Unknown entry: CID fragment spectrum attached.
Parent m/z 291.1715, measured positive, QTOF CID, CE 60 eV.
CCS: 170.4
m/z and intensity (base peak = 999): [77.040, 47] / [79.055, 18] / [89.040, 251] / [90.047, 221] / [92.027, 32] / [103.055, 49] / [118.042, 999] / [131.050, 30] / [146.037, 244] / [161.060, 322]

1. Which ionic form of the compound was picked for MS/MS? [M+H]+
2. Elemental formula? C16H22N2O3
3. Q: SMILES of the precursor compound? COc1cccc2cc(CNC(C(N)=O)C(C)(C)C)oc12
